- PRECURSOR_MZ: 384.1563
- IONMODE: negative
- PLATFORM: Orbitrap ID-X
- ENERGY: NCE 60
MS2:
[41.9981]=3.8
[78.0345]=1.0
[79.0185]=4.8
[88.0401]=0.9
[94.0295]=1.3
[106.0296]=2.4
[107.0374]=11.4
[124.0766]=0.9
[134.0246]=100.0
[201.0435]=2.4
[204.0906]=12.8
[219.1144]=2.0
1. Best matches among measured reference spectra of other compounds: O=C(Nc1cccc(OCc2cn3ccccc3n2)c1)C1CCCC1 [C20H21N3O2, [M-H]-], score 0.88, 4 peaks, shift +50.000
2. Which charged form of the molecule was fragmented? [M-H]-
3. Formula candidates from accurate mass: C20H23N3O5 (-0.5 ppm), C13H25F6N3OS (+3.4 ppm), C16H30F2NO3PS (-4.2 ppm); 40 CHNOPSFCl formulas within 5 ppm
4. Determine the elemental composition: C20H23N3O5
5. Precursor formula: C20H22N3O5-
6. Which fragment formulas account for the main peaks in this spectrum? 204.0906 C11H12N2O2-; 134.0246 C7H4NO2-; 107.0374 C6H5NO-
7. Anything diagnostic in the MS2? 41.9981 = cyanate
8. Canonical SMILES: O=C(Nc1ccc(OC)cc1)C1CCCN1C(=O)C(C)NC(=O)c1ccco1
